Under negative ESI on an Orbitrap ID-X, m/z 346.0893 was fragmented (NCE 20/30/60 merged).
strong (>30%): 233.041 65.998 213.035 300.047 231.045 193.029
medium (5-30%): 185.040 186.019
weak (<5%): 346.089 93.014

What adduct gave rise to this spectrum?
[M-H]-
Identify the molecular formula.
C18H15F2NO4
Ion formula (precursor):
C18H14F2NO4-
Identify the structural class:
Phenylpropanoids and polyketides / Neoflavonoids
Write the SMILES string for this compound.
CCOC(=O)C1=C(N)Oc2cc(O)ccc2C1c1ccc(F)cc1F
